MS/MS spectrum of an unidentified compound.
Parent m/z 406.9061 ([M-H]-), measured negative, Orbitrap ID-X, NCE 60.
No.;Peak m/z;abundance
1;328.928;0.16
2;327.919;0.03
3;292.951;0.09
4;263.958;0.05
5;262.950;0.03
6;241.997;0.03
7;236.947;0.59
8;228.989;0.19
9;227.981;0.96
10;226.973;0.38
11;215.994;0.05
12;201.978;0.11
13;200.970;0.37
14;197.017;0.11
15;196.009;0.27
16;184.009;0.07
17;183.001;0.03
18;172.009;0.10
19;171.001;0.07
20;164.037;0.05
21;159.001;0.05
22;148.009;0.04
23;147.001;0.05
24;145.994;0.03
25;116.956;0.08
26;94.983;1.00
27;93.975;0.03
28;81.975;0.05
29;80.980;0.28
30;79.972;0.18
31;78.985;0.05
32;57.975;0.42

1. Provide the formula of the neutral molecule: C12H9ClN2O4S4
2. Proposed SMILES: O=S(C)(=O)c1nc2ccc(NS(=O)(=O)c3ccc(Cl)s3)cc2s1
3. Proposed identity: 5-CHLORO-N-(2-METHANESULFONYL-1,3-BENZOTHIAZOL-6-YL)THIOPHENE-2-SULFONAMIDE
